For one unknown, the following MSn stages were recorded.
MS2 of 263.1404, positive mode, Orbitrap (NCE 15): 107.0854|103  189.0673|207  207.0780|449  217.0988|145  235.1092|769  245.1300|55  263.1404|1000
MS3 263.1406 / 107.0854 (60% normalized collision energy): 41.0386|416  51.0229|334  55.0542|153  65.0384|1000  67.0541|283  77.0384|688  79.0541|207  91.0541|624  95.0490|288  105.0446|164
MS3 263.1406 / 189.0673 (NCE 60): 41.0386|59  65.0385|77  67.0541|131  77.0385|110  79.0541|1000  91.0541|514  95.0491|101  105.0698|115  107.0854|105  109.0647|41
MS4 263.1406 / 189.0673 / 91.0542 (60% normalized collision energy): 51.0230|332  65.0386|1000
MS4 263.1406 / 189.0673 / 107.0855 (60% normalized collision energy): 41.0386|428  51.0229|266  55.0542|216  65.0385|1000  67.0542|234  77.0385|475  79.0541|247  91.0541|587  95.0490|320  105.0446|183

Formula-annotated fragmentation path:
C12H24O4P+, minus C4H13O4P gives C8H11+
C12H24O4P+, minus C4H10O gives C8H14O3P+, minus CH7O3P gives C7H7+
C12H24O4P+, minus C4H10O gives C8H14O3P+, minus H3O3P gives C8H11+
adduct: [M+H]+
formula: C12H23O4P
smiles: CCOP(=O)(CC(=O)C1CCCCC1)OCC
